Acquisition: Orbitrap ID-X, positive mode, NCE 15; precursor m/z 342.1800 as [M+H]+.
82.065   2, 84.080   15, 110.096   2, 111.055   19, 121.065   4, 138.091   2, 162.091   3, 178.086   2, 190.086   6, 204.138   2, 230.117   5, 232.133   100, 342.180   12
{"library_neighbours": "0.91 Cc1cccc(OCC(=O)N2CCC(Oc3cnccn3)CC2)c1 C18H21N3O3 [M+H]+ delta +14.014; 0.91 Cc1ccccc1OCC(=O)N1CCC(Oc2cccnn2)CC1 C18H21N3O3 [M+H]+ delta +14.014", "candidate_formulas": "C14H23F4N3O2 (+0.2 ppm), C13H24N7O2P (-0.5 ppm), C12H20FN9O2 (+1.0 ppm), C19H23N3O3 (-3.6 ppm), C11H24FN5O6 (+4.9 ppm); 22 CHNOPSFCl formulas within 5 ppm", "formula": "C19H23N3O3", "diagnostic_ions": "84.080 = tetrahydropyridinium (piperidine type)", "smiles": "Cc1cnc(OC2CCN(C(=O)C(C)Oc3ccccc3)CC2)nc1"}
